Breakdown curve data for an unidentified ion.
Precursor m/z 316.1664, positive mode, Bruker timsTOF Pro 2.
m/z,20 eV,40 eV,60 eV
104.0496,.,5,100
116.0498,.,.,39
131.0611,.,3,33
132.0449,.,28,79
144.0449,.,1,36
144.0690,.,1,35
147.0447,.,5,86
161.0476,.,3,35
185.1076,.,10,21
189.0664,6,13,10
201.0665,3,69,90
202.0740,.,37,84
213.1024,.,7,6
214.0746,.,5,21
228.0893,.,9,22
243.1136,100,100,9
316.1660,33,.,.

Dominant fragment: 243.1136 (C14H15N2O2+) at low energy, 104.0496 (C7H6N+) at high energy.
ADDUCT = [M+H]+
FRAGMENTS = 243.1136 C14H15N2O2+, 228.0893 C13H12N2O2+, 214.0746 C12H10N2O2+, 202.0740 C11H10N2O2+, 201.0665 C11H9N2O2+, 189.0664 C10H9N2O2+, 185.1076 C12H13N2+, 144.0690 C9H8N2+
FORMULA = C17H21N3O3
SMILES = O1COc2ccc(-c3c[nH]c(C(CCC)NC(=O)CC)n3)cc21
NAME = N-{1-[4-(1,3-dioxaindan-5-yl)-1H-imidazol-2-yl]butyl}propanamide
